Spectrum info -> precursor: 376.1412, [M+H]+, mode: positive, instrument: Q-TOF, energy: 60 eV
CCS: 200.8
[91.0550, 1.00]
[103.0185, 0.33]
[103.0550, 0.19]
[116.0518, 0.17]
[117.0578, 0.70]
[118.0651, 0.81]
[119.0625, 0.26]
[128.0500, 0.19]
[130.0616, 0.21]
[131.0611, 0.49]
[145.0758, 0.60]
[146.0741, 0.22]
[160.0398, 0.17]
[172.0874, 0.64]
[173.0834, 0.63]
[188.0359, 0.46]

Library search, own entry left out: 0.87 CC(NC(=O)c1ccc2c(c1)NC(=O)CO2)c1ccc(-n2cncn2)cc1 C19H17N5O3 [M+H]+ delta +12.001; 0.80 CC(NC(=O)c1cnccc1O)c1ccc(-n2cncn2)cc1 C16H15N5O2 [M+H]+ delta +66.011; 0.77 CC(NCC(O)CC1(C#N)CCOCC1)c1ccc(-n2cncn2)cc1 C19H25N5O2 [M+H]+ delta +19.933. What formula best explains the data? C20H17N5O3. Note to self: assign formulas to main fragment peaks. 118.0651 C8H8N+, 117.0578 C8H7N+, 91.0550 C7H7+. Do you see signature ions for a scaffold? 91.0550 = benzyl/tropylium. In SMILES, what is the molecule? CC(NC(=O)c1ccc2c(c1)C(=O)N(C)C2=O)c1ccc(-n2cncn2)cc1. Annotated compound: 2-methyl-1,3-dioxo-N-{1-[4-(1H-1,2,4-triazol-1-yl)phenyl]ethyl}-2,3-dihydro-1H-isoindole-5-carboxamide.
